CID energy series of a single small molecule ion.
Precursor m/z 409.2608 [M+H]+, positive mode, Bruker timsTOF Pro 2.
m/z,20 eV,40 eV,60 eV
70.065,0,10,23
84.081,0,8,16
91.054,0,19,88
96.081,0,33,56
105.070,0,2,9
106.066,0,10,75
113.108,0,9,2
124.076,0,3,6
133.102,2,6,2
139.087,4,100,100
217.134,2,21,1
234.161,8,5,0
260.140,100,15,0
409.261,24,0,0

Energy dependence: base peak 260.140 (C14H18N3O2+) at low CE -> 139.087 (C7H11N2O+) at high CE.
Fragments: 260.140 C14H18N3O2+, 217.134 C13H17N2O+, 139.087 C7H11N2O+, 106.066 C7H8N+, 96.081 C6H10N+, 91.054 C7H7+, 84.081 C5H10N+, 70.065 C4H8N+
Formula: C24H32N4O2
Smiles: CC(C)C(NC(=O)NC1CCN(CC(=O)Nc2ccccc2)CC1)c1ccccc1
Name: 2-(4-{[(2-methyl-1-phenylpropyl)carbamoyl]amino}piperidin-1-yl)-N-phenylacetamide
